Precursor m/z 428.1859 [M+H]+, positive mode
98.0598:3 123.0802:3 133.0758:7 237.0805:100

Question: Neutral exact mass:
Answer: 427.1790
Question: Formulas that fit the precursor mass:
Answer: C20H25N7O2S (-1.0 ppm), C17H23F2N7O4 (+1.6 ppm), C21H26N5O3P (+3.0 ppm), C14H31Cl2N9S (-3.3 ppm); 70 CHNOPSFCl formulas within 5 ppm
Question: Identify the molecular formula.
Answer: C20H25N7O2S
Question: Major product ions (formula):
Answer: 237.0805 C10H13N4OS+; 133.0758 C8H9N2+; 98.0598 C5H8NO+
Question: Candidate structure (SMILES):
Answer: O=C(C1CCCN1c1nnc(N2CCCC2=O)s1)N1CCN(c2ccccn2)CC1
Question: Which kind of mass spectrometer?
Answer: Orbitrap ID-X
Question: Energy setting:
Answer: NCE 60
